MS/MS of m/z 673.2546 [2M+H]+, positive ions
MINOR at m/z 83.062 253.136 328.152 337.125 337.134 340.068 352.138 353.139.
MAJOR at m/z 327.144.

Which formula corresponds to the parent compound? C17H21ClN2O3
Exercise: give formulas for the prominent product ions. 83.062 C4H7N2+
Candidate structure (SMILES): CC(C)(Oc1ccc(Cl)cc1)C(=O)N1C2CCC1CC(=O)NC2
Which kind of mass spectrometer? Bruker timsTOF Pro 2
Energy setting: 20 eV
CCS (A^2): 239.9
